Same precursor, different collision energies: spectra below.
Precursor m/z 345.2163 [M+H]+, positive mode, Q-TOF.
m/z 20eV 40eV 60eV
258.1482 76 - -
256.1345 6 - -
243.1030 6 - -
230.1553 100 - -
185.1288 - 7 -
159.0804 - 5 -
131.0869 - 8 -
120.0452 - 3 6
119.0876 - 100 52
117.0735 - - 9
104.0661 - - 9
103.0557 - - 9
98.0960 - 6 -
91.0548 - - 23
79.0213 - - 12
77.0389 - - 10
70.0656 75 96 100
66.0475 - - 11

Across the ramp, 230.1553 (C15H20NO+) is the base peak at the low end and 70.0656 (C4H8N+) at the high end.
1. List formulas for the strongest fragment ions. 258.1482 C16H20NO2+, 230.1553 C15H20NO+, 119.0876 C9H11+, 91.0548 C7H7+, 70.0656 C4H8N+, 66.0475 C5H6+
2. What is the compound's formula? C20H28N2O3
3. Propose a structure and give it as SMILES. Cc1ccccc1C(C)CC(=O)N1CCCC1C(=O)N1CCOCC1
4. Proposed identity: 3-(2-methylphenyl)-1-[2-(morpholine-4-carbonyl)pyrrolidin-1-yl]butan-1-one
